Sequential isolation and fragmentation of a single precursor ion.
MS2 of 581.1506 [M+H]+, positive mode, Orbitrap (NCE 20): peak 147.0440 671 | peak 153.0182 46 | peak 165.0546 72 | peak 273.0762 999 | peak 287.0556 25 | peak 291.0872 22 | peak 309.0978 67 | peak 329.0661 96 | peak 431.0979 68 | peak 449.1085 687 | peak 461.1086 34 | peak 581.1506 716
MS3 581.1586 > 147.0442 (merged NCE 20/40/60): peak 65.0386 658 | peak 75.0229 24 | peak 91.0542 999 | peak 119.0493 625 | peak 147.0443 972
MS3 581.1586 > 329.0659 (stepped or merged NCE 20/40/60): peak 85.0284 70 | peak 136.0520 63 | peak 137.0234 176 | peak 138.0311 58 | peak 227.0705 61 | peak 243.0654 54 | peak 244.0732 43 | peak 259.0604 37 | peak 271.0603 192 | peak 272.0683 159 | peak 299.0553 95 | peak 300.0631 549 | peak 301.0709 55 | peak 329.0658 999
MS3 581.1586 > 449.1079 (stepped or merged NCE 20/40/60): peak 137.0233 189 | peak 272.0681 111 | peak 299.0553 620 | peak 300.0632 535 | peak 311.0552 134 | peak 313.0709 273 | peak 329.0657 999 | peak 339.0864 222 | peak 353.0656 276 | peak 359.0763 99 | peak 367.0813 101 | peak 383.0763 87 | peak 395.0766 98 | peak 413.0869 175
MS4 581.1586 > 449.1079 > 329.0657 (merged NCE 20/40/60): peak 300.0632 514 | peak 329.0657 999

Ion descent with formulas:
C26H29O15+ -(C17H22O13)-> C9H7O2+
C26H29O15+ -(C9H16O8)-> C17H13O7+
C26H29O15+ -(C5H8O4)-> C21H21O11+ -(C4H8O4)-> C17H13O7+
FORMULA: C26H28O15
CLASS: Phenylpropanoids and polyketides > Flavonoids > Flavonoid glycosides
SMILES: O=c1cc(-c2ccc(O)c(O)c2)oc2c(C3OC(CO)C(O)C(O)C3OC3OCC(O)C(O)C3O)c(O)cc(O)c12
NAME: 2''-O-beta-D-Xylopyranosylorientin
